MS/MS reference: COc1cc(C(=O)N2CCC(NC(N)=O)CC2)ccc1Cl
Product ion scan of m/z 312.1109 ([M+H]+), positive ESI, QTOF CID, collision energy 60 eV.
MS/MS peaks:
75.023:16[C6H3+] 77.039:100[C6H5+] 111.000:86[C6H4Cl+] 125.987:87 141.010:43[C7H6ClO+] 169.006:25[C8H6ClO2+]
Collision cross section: 171.5
